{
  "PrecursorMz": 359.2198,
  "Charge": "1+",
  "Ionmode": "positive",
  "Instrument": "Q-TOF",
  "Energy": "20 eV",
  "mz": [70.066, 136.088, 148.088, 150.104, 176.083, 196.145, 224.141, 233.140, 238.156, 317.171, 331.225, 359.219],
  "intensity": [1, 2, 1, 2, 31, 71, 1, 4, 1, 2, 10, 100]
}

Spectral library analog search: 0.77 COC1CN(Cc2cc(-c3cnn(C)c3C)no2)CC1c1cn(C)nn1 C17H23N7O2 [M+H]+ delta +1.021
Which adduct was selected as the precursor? [M+H]+
Which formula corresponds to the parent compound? C18H26N6O2
Fragment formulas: 331.225 C17H27N6O+; 196.145 C10H18N3O+; 176.083 C9H10N3O+
Which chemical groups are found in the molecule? tertiary amine, urea, piperidine, pyrazole
Canonical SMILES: Cc1c(-c2cc(CN3CCC4C(C3)NC(=O)N4C(C)C)on2)cnn1C
